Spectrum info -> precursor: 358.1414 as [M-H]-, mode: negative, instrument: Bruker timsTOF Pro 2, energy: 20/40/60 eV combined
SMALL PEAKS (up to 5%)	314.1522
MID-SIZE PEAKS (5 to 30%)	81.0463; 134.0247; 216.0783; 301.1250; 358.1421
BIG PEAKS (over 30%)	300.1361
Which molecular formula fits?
C18H21N3O5
Structural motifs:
carboxylic acid; amide; benzene ring; pyrazole
Best-matching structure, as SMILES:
Cc1cc(C(=O)Nc2cccc(OCC(=O)O)c2)n(C2CCOCC2)n1
